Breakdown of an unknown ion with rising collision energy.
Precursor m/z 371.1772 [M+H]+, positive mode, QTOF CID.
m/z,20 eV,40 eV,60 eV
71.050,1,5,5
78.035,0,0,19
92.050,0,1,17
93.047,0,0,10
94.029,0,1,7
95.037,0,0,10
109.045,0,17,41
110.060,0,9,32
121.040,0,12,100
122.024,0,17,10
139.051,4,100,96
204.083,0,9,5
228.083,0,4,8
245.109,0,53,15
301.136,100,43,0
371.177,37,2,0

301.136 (C17H18FN2O2+) dominates at low energy and 121.040 (C6H5N2O+) at high energy.
Formula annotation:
C21H23FN2O3
What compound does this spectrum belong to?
N-{1-[(3-fluorophenyl)methyl]cyclobutyl}-2-(oxolan-3-yloxy)pyridine-4-carboxamide
What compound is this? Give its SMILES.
O=C(NC1(Cc2cccc(F)c2)CCC1)c1ccnc(OC2CCOC2)c1
